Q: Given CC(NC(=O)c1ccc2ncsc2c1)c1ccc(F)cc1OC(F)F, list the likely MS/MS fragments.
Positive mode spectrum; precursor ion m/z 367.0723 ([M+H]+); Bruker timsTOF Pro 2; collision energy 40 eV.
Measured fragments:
mz_values: [121.0459, 136.0219, 139.0559, 141.0519, 149.0404, 162.0013, 169.0469, 189.0531]
intensity_values: [24, 27, 17, 16, 100, 32, 20, 57]
CCS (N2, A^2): 180.5
